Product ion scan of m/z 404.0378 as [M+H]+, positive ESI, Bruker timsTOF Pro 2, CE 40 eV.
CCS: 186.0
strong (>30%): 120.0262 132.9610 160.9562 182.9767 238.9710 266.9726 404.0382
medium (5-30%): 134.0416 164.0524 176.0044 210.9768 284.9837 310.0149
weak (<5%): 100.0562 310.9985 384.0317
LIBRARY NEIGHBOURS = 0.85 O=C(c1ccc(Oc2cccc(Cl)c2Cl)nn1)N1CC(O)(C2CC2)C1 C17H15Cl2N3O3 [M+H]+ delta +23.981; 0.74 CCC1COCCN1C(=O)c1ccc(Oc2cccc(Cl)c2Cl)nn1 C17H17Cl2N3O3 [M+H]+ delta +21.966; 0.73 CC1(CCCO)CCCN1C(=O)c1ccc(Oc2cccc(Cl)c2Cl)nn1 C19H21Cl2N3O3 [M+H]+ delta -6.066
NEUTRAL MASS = 403.0302
FORMULA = C16H13Cl2F2N3O3
FRAGMENTS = 266.9726 C11H5Cl2N2O2+, 134.0416 C5H6F2NO+, 120.0262 C4H4F2NO+
GROUPS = amide, benzene ring, aryl chloride
SMILES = O=C(c1ccc(Oc2cccc(Cl)c2Cl)nn1)N1CCOCC(F)(F)C1
